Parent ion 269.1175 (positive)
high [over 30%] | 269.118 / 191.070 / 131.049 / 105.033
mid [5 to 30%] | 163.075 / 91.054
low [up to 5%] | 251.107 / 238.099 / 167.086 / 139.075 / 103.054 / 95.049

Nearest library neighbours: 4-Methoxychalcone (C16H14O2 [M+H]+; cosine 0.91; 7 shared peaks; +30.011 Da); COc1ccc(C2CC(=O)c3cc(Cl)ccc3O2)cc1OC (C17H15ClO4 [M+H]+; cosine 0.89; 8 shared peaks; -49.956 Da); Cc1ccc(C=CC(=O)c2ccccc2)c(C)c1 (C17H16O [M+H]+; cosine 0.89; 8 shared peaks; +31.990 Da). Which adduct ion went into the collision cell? [M+H]+. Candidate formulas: C9H18ClFN4O2 (0.0 ppm), C17H16O3 (+1.0 ppm), C7H14F2N6O3 (+2.5 ppm); 13 CHNOPSFCl formulas within 5 ppm. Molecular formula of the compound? C17H16O3. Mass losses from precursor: H2O (water) to 251.107; C6H6 (benzene) to 191.070. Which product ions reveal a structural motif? 105.033 = benzoyl; 91.054 = benzyl/tropylium. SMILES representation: c1ccc(C(=O)C=Cc2ccc(OC)c(OC)c2)cc1. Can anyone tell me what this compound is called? 3,4-Dimethoxychalcone. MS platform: Orbitrap ID-X. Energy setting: NCE 30%.
